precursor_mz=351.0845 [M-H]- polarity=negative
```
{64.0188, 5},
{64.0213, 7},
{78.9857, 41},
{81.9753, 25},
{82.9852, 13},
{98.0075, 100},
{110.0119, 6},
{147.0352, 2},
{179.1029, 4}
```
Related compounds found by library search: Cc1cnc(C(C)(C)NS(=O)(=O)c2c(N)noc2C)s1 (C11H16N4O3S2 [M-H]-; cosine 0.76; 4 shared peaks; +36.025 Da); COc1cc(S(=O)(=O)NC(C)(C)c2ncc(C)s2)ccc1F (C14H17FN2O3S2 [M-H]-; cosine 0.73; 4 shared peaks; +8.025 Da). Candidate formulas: C16H20N2O3S2 (+0.7 ppm), C9H17FN8O2S2 (+5.1 ppm), C13H19ClF2N4OS (-5.2 ppm); 119 CHNOPSFCl formulas within 10 ppm. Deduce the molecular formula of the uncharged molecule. C16H20N2O3S2. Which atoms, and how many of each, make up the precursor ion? C16H19N2O3S2-. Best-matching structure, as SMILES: Cc1cnc(C(C)(C)NC(=O)c2cccc(CS(C)(=O)=O)c2)s1. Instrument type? Bruker timsTOF Pro 2. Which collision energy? 60 eV. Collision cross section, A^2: 185.8.
